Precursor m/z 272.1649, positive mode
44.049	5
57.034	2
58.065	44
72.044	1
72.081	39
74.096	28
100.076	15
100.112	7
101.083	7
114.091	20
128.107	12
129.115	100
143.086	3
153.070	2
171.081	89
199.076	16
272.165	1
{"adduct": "[M+H]+", "neutral_mass": "271.1572", "candidate_formulas": "C10H21N7S (-1.1 ppm), C17H21NO2 (+1.5 ppm), C12H24F3NS (-2.0 ppm); 8 CHNOPSFCl formulas within 5 ppm", "formula": "C17H21NO2", "fragments": "199.076 C13H11O2+; 171.081 C12H11O+; 129.115 C7H15NO+; 114.091 C6H12NO+; 100.076 C5H10NO+; 74.096 C4H12N+; 72.081 C4H10N+; 58.065 C3H8N+", "smiles": "c12ccccc1cccc2OC(C)C(=O)N(CC)CC", "name": "Napropamide", "instrument": "Orbitrap ID-X", "collision_energy": "NCE 30%"}
